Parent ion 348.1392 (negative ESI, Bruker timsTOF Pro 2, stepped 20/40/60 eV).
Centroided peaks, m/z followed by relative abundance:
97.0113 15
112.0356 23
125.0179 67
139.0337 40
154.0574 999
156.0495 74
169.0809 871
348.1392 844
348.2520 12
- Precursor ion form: [M-H]-
- Neutral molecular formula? C17H23N3O3S
- Functional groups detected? ester, amide, methoxy, thiazole
- Annotation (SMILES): CCC(C)c1csc(N(C)C(=O)c2[nH]c(C)c(C(=O)OC)c2C)n1
- State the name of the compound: methyl 5-{[4-(butan-2-yl)-1,3-thiazol-2-yl](methyl)carbamoyl}-2,4-dimethyl-1H-pyrrole-3-carboxylate
